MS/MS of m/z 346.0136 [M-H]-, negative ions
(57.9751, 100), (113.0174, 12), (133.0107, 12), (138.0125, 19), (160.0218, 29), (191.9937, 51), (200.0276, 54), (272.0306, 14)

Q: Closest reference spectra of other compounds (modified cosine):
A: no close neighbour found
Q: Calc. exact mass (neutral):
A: 347.0221
Q: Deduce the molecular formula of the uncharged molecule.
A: C15H13N3OS3
Q: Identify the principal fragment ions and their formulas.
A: 191.9937 C9H6NS2-; 160.0218 C9H6NS-; 57.9751 CNS-
Q: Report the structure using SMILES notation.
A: Cc1csc(NC(=O)CSc2nc(-c3ccccc3)cs2)n1
Q: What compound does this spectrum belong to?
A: N-(4-methyl-1,3-thiazol-2-yl)-2-[(4-phenyl-1,3-thiazol-2-yl)sulfanyl]acetamide
Q: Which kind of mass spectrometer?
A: Orbitrap ID-X
Q: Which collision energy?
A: NCE 60%
